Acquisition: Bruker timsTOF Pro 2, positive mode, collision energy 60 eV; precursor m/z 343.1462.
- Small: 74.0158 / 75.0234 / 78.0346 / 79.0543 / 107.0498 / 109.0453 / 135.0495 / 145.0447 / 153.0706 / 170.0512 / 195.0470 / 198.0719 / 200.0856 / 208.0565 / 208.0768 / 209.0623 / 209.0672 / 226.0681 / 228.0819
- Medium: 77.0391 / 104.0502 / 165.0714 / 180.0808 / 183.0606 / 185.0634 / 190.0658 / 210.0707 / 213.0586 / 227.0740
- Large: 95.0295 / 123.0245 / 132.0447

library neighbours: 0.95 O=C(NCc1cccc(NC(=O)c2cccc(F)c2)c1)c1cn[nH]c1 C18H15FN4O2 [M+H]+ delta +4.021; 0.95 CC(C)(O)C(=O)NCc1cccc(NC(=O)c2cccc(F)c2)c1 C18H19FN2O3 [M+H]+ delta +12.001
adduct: [M+H]+
candidate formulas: C10H22N4O9 (+0.7 ppm), C19H19FN2O3 (+2.8 ppm), C16H24Cl2N4 (+3.3 ppm), C14H20ClFN6O (+5.3 ppm), C9H20ClF5N6 (+9.1 ppm); 66 CHNOPSFCl formulas within 10 ppm
formula: C19H19FN2O3
fragments: 227.0740 C14H10FNO+, 213.0586 C13H8FNO+, 210.0707 C14H9FN+, 185.0634 C12H8FN+, 132.0447 C8H6NO+, 123.0245 C7H4FO+, 95.0295 C6H4F+, 77.0391 C6H5+
diagnostic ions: 77.0391 = phenyl
rdbe: 11
groups: amide; alcohol; benzene ring; aryl fluoride
smiles: O=C(Nc1cccc(CNC(=O)C2(O)CCC2)c1)c1cccc(F)c1
name: 3-fluoro-N-(3-{[(1-hydroxycyclobutyl)formamido]methyl}phenyl)benzamide
